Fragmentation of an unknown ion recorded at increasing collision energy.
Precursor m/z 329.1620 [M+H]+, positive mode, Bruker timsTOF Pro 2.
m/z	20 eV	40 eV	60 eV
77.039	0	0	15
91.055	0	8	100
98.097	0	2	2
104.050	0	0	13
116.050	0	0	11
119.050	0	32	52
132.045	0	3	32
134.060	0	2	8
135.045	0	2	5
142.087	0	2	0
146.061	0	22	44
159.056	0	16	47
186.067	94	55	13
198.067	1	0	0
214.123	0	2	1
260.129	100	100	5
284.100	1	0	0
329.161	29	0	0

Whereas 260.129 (C15H18NO3+) is the most intense fragment under gentle conditions, 91.055 (C7H7+) prevails under harsh ones.
1. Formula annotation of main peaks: 260.129 C15H18NO3+, 186.067 C10H8N3O+, 146.061 C9H8NO+, 132.045 C8H6NO+, 119.050 C8H7O+, 116.050 C8H6N+, 104.050 C7H6N+, 91.055 C7H7+
2. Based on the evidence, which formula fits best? C17H20N4O3
3. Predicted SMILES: CC1(C(=O)O)CCCN(C(=O)c2ccccc2Cn2cncn2)C1
